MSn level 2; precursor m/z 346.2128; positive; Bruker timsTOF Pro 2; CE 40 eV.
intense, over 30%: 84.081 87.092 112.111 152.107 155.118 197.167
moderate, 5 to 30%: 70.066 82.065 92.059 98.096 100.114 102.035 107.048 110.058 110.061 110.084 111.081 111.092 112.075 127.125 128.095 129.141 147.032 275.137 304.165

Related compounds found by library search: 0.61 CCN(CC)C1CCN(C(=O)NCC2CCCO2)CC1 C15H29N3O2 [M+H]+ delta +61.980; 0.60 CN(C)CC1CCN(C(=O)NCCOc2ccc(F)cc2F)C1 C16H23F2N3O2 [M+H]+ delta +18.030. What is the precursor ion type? [M+H]+. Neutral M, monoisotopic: 345.2052. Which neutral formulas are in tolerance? C19H27N3O3 (+0.8 ppm), C17H32NO4P (-4.0 ppm), C9H28FN9O2S (-4.5 ppm), C14H25F2N7O (-9.7 ppm), C15H31N5S2 (+10.0 ppm); 27 CHNOPSFCl formulas within 10 ppm. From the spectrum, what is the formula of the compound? C19H27N3O3. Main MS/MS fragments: 304.165 C16H22N3O3+; 197.167 C11H21N2O+; 155.118 C8H15N2O+; 152.107 C9H14NO+; 112.111 C7H14N+; 87.092 C4H11N2+; 84.081 C5H10N+; 82.065 C5H8N+. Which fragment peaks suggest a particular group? 70.066 = pyrrolinium (proline/pyrrolidine immonium). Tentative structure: COc1cc(C#N)ccc1OCCCC(=O)N1CC(C)C(N(C)C)C1. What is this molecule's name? 4-{4-[3-(dimethylamino)-4-methylpyrrolidin-1-yl]-4-oxobutoxy}-3-methoxybenzonitrile.
